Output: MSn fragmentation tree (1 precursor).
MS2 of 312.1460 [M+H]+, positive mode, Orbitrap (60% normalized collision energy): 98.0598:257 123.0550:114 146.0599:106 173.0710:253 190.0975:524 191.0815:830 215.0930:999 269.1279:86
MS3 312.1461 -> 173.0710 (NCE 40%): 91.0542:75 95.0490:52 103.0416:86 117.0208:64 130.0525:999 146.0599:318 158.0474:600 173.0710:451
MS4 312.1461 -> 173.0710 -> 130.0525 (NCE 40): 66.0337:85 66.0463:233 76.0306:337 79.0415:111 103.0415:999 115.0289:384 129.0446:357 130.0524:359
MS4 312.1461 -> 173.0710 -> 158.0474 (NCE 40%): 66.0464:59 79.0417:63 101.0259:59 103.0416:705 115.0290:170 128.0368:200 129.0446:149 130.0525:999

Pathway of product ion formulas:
C16H18N5O2+ -(C6H9N3O)-> C10H9N2O+ -(C2H3O)-> C8H6N2+
C16H18N5O2+ -(C6H9N3O)-> C10H9N2O+ -(CH3)-> C9H6N2O+
Composition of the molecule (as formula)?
C16H17N5O2
Which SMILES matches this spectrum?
O(C)c1ccc2c(C)nc(Nc3nc(=O)c(C)c(C)[nH]3)nc2c1
